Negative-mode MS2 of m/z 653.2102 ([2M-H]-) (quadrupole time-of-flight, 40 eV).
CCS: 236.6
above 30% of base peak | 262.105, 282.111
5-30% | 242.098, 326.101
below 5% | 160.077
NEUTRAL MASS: 327.1082
FORMULA: C16H16F3NO3
SMILES: C1N(C(=O)c2ccc3c(c2)CCC3)CCC1(C(=O)O)C(F)(F)F
